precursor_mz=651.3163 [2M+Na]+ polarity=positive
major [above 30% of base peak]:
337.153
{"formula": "C18H22N2O3", "fragments": "337.153 C18H22N2NaO3+", "instrument": "Bruker timsTOF Pro 2", "collision_energy": "20/40/60 eV combined", "ccs": "247.7"}
